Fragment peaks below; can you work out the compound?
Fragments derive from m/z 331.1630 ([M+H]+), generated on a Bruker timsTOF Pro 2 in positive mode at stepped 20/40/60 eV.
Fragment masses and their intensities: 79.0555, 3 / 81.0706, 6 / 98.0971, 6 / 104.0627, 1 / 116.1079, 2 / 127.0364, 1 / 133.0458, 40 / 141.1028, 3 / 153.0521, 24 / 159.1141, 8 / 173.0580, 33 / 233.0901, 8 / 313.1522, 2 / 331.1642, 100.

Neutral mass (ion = [M+H]+): 331.1630 - 1.0073 = 330.1557 Da.
Only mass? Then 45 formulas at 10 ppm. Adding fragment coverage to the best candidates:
C16H21F3N2O2 +0.6 ppm, 100%
C14H18N8O2 +1.4 ppm, 71%
C16H24F2N2OS -6.1 ppm, 88%
C12H17F3N8 +8.8 ppm, 91%
For C16H21F3N2O2, m/z 159.1141 corresponds to C7H15N2O2+; C12H17F3N8 offers no such fragment.
Fragment-based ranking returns C16H21F3N2O2; error = +0.6 ppm, RDBE = 6.
Explaining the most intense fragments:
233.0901 C10H12F3N2O+, loss of C6H10O
173.0580 C9H8F3+, loss of C7H14N2O2
159.1141 C7H15N2O2+, loss of C9H7F3
141.1028 C7H13N2O+, loss of C9H9F3O
98.0971 C6H12N+, loss of C10H10F3NO2
81.0706 C6H9+, loss of C10H13F3N2O2
Final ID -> c1cc(C(F)(F)F)ccc1C(C)NC(=O)NC1CCC(O)CC1 | C16H21F3N2O2
The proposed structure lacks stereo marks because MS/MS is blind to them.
